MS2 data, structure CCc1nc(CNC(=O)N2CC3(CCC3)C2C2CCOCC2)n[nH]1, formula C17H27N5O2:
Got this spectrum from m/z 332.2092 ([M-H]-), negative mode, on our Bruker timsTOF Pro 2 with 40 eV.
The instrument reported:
data = [(96.0565, 15, "C4H6N3-"), (108.0562, 6, "C5H6N3-"), (109.0636, 8), (121.1009, 17, "C9H13-"), (125.0820, 86, "C5H9N4-"), (133.1022, 34, "C10H13-"), (137.0706, 2, "C7H9N2O-"), (151.0617, 100, "C6H7N4O-"), (152.0588, 2, "C5H6N5O-"), (193.1331, 3, "C11H17N2O-"), (223.1435, 3, "C12H19N2O2-")]
Collision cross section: 190.9
